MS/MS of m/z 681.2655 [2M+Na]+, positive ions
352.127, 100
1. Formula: C17H19N3O4
2. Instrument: Bruker timsTOF Pro 2
3. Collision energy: 20 eV
4. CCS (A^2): 249.9
